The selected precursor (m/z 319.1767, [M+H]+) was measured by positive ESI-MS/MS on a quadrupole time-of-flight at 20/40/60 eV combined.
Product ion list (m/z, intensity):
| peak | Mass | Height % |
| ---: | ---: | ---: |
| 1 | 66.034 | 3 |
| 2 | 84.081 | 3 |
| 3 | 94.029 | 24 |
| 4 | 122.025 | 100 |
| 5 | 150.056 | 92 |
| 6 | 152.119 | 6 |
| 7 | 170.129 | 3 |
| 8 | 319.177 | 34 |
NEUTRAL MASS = 318.1692
PRECURSOR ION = C16H23N4O3+
FRAGMENTS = 152.119 C8H14N3+, 150.056 C8H8NO2+, 122.025 C6H4NO2+, 94.029 C5H4NO+, 84.081 C5H10N+, 66.034 C4H4N+
FORMULA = C16H22N4O3
SMILES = CCOc1ccc(C(=O)N2CCC(N3CCNC3=O)CC2)cn1
NAME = 1-[1-(6-ethoxypyridine-3-carbonyl)piperidin-4-yl]imidazolidin-2-one
